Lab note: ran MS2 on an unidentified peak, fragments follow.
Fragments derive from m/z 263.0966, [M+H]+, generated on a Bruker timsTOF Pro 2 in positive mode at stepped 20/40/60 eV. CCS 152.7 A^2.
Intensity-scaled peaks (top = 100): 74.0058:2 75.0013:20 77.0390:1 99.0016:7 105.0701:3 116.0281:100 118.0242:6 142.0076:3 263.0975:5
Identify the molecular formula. C12H14N4OS
Structure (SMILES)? Cc1nnc(NC(=O)NCCc2ccccc2)s1
